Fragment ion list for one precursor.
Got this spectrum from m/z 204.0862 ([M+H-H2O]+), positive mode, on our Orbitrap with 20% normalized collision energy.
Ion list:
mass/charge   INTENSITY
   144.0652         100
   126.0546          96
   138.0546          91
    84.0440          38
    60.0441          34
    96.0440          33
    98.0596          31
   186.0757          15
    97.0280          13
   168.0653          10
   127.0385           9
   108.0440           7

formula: C8H15NO6
smiles: CC(=O)NC(C=O)C(O)C(O)C(O)CO
reported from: Phaseolus vulgaris, Homo sapiens
